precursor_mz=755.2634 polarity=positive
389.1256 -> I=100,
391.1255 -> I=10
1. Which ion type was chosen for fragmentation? [2M+Na]+
2. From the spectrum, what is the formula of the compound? C16H22N4O4S
3. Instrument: Bruker timsTOF Pro 2
4. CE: stepped 20/40/60 eV
5. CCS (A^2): 266.6
